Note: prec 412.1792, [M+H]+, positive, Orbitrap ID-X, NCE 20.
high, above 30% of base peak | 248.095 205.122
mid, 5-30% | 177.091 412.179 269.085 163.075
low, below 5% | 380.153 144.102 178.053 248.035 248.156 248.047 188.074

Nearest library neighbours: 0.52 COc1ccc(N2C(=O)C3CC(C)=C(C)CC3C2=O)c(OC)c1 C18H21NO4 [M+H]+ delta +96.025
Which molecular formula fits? C20H29NO6S
Anyone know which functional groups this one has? ester; methoxy; sulfonamide; benzene ring; piperidine
Assigned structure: COC(=O)C1CCN(S(=O)(=O)CCCOc2cccc3c2OC(C)(C)C3)CC1
